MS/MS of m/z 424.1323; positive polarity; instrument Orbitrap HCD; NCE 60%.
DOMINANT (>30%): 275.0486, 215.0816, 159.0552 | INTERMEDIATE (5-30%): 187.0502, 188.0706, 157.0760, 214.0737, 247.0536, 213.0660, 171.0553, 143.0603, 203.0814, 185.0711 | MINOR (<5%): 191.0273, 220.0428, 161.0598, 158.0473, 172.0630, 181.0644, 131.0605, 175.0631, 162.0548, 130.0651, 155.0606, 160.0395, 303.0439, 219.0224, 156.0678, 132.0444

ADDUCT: [M+H]+
NEUTRAL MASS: 423.1253
PRECURSOR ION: C22H22N3O4S+
FRAGMENTS: 275.0486 C13H11N2O3S+, 215.0816 C12H11N2O2+, 187.0502 C10H7N2O2+, 159.0552 C9H7N2O+, 157.0760 C10H9N2+
FORMULA: C22H21N3O4S
RDBE: 14
GROUPS: amide; thioether; benzene ring
SMILES: Cc1ccc(NC(=O)CSc2nccn(-c3ccc4c(c3)OCCO4)c2=O)c(C)c1
